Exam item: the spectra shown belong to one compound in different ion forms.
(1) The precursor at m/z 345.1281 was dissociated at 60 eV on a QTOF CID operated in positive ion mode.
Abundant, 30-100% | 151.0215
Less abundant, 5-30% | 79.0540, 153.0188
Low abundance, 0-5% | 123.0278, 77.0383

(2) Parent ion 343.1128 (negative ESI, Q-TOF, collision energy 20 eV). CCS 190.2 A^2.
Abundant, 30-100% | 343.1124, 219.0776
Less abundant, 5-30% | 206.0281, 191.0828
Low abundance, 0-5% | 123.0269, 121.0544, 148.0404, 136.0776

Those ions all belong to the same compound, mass 344.1208 from 345.1281 as [M+H]+, 344.1201 from 343.1128 as [M-H]-.
Give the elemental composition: C18H20N2O3S. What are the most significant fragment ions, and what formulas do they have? from the [M-H]- precursor, 219.0776 C11H11N2O3-, 206.0281 C10H8NO2S-, 191.0828 C10H11N2O2-, 123.0269 C7H7S-. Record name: 2-({4H,5H,6H-cyclopenta[b]thiophen-2-yl}formamido)-N-(2-methoxy-5-methylphenyl)acetamide. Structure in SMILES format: COc1ccc(C)cc1NC(=O)CNC(=O)c1cc2c(s1)CCC2.
